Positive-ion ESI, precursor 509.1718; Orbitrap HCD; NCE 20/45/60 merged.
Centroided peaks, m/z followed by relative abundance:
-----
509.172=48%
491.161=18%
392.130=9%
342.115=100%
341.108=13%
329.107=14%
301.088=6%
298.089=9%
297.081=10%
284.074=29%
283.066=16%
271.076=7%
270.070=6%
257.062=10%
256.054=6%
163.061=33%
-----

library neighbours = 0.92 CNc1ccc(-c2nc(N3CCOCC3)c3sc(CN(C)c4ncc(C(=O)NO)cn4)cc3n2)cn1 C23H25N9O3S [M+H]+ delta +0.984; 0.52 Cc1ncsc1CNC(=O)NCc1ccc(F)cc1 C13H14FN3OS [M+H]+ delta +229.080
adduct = [M+H]+
candidate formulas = C23H24N8O4S (+0.8 ppm), C21H26FN6O6P (+1.9 ppm), C30H24F4O3 (-3.2 ppm), C14H29F5N4O8S (+3.7 ppm), C19H29F5N2O6S (-4.2 ppm); 221 CHNOPSFCl formulas within 5 ppm
formula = C23H24N8O4S
fragments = 491.161 C23H23N8O3S+, 392.130 C19H18N7OS+, 341.108 C17H17N4O2S+, 329.107 C16H17N4O2S+, 297.081 C15H13N4OS+, 271.076 C12H11N6S+, 270.070 C14H12N3OS+, 163.061 C7H7N4O+
neutral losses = H2O (water) to 491.161
smiles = COc1ccc(-c2nc(N3CCOCC3)c3sc(CN(C)c4ncc(C(=O)NO)cn4)cc3n2)cn1
